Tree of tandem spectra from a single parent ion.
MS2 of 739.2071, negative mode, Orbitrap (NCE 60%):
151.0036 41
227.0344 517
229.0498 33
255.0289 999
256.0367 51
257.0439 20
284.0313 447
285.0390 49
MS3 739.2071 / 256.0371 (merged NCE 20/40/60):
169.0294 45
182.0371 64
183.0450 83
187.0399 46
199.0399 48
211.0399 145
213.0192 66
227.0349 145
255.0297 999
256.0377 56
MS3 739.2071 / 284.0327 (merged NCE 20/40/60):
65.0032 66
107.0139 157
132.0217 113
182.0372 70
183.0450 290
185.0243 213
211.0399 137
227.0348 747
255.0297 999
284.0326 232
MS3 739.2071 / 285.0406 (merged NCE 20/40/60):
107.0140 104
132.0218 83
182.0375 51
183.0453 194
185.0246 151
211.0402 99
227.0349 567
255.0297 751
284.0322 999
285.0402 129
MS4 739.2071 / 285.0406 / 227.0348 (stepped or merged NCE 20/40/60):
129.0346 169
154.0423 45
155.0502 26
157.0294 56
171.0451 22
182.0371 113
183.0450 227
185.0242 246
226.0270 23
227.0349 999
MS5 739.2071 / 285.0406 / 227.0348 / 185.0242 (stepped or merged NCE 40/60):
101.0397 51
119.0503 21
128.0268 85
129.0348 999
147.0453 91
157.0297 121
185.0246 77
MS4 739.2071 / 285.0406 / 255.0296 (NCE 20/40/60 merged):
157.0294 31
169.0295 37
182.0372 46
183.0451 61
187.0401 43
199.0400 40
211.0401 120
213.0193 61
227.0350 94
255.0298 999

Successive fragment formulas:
C33H39O19-, minus C19H31O14 gives C14H8O5-
C33H39O19-, minus C18H31O13 gives C15H8O6-
C33H39O19-, minus C18H30O13 gives C15H9O6-, minus C2H2O2 gives C13H7O4-, minus C2H2O gives C11H5O3-
C33H39O19-, minus C18H30O13 gives C15H9O6-, minus CH2O gives C14H7O5-
What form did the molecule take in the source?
[M-H]-
What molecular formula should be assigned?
C33H40O19
Molecule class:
Flavonoids / Flavonoid glycosides
What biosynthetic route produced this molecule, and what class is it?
Shikimates and Phenylpropanoids; Flavonoids; Flavonols
Assigned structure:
c1cc(-c2oc3cc(O)cc(O)c3c(=O)c2OC2OC(COC3OC(C)C(O)C(O)C3O)C(O)C(O)C2OC2OC(C)C(O)C(O)C2O)ccc1O
Which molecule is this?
Clitorin
Known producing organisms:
Lysimachia nummularia, Lysimachia fortunei, Lysimachia christinae, among others
